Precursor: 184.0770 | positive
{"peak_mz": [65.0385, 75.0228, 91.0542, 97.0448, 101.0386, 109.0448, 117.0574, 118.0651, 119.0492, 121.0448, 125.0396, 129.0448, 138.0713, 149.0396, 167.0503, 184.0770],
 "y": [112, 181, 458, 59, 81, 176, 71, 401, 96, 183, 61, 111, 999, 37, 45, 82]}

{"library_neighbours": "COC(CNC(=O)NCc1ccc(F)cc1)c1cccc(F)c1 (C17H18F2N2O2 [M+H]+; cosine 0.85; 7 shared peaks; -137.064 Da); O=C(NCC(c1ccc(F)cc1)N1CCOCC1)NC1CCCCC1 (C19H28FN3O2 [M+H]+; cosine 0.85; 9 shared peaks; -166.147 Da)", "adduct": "[M+H]+", "formula": "C9H10FNO2", "fragments": "138.0713 C8H9FN+; 121.0448 C8H6F+; 119.0492 C8H7O+; 118.0651 C8H8N+; 109.0448 C7H6F+; 101.0386 C8H5+; 91.0542 C7H7+; 75.0228 C6H3+", "rdbe": "5", "groups": "carboxylic acid; primary amine; benzene ring; aryl fluoride", "smiles": "NC(Cc1ccc(F)cc1)C(=O)O", "name": "p-FLUOROPHENYLALANINE", "instrument": "Orbitrap ID-X, MSn scans merged into one pseudo-MS2", "collision_energy": "stepped or merged NCE 15/20/40/60"}
